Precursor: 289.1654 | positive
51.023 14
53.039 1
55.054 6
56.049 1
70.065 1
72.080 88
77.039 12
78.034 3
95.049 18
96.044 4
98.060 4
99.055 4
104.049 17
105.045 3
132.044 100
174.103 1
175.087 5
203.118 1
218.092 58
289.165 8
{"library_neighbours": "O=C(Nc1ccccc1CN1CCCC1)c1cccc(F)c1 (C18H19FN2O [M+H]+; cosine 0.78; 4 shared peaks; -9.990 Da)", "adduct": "[M+H]+", "formula": "C15H20N4O2", "fragments": "218.092 C11H12N3O2+, 132.044 C8H6NO+, 104.049 C7H6N+, 72.080 C4H10N+, 51.023 C4H3+", "diagnostic_ions": "77.039 = phenyl", "groups": "urea; benzene ring; pyrrolidine", "smiles": "O=C1NCCN1Cc1ccccc1NC(=O)N1CCCC1", "instrument": "Orbitrap ID-X, MSn scans merged into one pseudo-MS2", "collision_energy": "NCE 15/20/40/60 merged"}
